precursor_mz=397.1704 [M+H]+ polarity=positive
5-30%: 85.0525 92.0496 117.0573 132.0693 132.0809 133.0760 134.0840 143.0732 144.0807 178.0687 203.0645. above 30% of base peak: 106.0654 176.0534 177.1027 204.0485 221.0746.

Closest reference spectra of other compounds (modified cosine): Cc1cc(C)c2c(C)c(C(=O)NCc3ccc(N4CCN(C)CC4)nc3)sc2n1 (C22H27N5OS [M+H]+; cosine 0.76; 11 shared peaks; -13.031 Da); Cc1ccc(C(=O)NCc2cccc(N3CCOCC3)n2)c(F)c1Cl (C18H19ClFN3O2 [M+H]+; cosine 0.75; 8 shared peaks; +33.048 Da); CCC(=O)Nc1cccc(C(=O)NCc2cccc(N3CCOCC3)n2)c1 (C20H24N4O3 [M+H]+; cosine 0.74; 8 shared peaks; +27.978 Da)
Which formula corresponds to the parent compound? C21H24N4O2S
Peak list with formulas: 221.0746 C11H13N2OS+, 204.0485 C11H10NOS+, 177.1027 C10H13N2O+, 176.0534 C10H10NS+, 133.0760 C8H9N2+
IHD? 12
Name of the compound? 3,4,6-trimethyl-N-{[6-(morpholin-4-yl)pyridin-3-yl]methyl}thieno[2,3-b]pyridine-2-carboxamide
SMILES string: c1c(C)nc2sc(C(=O)NCc3ccc(N4CCOCC4)nc3)c(C)c2c1C
Which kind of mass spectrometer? Bruker timsTOF Pro 2
Collision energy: 60 eV
CCS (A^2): 208.4
